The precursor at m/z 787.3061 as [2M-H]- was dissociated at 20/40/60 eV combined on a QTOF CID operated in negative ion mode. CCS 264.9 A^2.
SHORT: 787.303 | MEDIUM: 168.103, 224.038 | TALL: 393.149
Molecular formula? C19H26N2O5S. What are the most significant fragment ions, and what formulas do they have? 224.038 C10H10NO3S-; 168.103 C9H14NO2-. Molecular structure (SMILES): CNS(=O)(=O)c1ccc(CCC(=O)N2C(C(=O)O)CC3CCCCC32)cc1.
